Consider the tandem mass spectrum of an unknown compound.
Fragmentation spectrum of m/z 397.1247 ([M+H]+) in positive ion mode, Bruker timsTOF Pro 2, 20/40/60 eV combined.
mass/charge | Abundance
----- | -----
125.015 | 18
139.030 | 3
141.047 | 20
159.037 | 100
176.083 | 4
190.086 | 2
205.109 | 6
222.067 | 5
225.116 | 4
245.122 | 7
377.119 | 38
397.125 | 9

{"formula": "C18H19ClF2N4O2", "smiles": "Cn1cc(C(=O)N2CCN(C(=O)Cc3ccc(Cl)cc3)CC2)c(C(F)F)n1"}
